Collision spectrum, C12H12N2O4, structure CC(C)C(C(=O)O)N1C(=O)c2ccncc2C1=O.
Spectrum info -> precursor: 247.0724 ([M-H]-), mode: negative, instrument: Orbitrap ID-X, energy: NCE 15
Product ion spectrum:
{"peak_mz": [160.0276, 161.0355, 203.0821], "relInt": [100, 2, 17], "annotation": ["C8H4N2O2-", "C8H5N2O2-", "C11H11N2O2-"]}
